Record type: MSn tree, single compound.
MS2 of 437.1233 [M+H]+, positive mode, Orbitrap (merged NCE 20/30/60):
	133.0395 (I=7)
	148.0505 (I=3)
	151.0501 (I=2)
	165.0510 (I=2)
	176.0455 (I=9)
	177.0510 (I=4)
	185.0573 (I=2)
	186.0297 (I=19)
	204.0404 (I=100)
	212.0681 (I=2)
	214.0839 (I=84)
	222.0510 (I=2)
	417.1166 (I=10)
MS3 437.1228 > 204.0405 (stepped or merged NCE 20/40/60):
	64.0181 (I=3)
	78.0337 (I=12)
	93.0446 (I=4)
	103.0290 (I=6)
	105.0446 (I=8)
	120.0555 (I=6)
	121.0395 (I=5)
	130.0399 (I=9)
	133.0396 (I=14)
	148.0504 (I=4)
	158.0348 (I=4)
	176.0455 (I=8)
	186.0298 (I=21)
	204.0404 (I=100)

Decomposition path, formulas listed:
C20H17F4N4O3+ -(C11H11F4N)-> C9H6N3O3+
- Formula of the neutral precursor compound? C20H16F4N4O3
- Predicted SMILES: Cc1cc(C(=O)N2CCC(F)(c3cccc(C(F)(F)F)c3)C2)nc2[nH]c(=O)[nH]c(=O)c12
